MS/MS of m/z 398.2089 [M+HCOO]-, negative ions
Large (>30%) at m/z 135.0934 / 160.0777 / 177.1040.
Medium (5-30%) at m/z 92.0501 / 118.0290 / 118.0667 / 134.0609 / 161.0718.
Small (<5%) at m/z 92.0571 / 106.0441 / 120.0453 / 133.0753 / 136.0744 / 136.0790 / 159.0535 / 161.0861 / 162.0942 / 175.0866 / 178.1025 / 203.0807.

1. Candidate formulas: C21H27N3O2 (+1.0 ppm), C11H28FN9OS (-4.1 ppm), C15H32ClN3O4 (+7.3 ppm), C13H28FN5O5 (+9.2 ppm), C16H25F2N7 (-9.2 ppm); 31 CHNOPSFCl formulas within 10 ppm
2. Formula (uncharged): C21H27N3O2
3. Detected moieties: amide, urea, benzene ring
4. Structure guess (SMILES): CC(=O)Nc1cccc(C(C)NC(=O)NC(C)c2cc(C)ccc2C)c1
5. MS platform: Bruker timsTOF Pro 2
6. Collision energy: 60 eV
7. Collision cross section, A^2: 197.3
